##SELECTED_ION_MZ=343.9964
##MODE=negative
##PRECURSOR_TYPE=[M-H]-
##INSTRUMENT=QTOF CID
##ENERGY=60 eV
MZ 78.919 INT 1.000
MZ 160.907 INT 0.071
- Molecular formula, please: C13H16BrNO3S
- For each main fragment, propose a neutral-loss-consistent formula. 160.907 C4H2BrS-, 78.919 Br-
- Deduced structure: CC1CCC(NC(=O)c2sccc2Br)(C(=O)O)CC1
